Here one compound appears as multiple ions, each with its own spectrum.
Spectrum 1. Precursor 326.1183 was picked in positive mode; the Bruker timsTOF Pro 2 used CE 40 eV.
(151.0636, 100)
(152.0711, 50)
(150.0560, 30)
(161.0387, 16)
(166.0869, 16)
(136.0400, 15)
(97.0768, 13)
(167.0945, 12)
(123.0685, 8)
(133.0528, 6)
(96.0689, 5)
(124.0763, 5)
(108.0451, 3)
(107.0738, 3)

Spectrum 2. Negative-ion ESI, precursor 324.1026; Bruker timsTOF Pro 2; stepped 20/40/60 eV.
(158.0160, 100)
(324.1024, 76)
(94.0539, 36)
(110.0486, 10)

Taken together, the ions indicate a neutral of 325.1110 from 326.1183 as [M+H]+, 325.1099 from 324.1026 as [M-H]-.
So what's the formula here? C14H19N3O4S
Assign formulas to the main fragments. from the [M+H]+ precursor, 166.0869 C9H12NO2+, 152.0711 C8H10NO2+, 151.0636 C8H9NO2+, 150.0560 C8H8NO2+, 97.0768 C5H9N2+
Common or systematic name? N-(2,4-dimethoxyphenyl)-N,3,5-trimethyl-1H-pyrazole-4-sulfonamide
In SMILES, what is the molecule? COc1ccc(N(C)S(=O)(=O)c2c(C)n[nH]c2C)c(OC)c1
